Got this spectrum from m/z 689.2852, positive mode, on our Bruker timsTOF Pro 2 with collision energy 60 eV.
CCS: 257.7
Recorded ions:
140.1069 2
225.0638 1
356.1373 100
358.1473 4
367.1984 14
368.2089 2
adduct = [2M+Na]+
neutral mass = 333.1477
formula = C20H19N3O2
fragments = 356.1373 C20H19N3NaO2+
name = 2-(1H-indol-3-yl)-N-(2-oxo-1-phenylpyrrolidin-3-yl)acetamide
smiles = O=C(Cc1c[nH]c2ccccc12)NC1CCN(c2ccccc2)C1=O
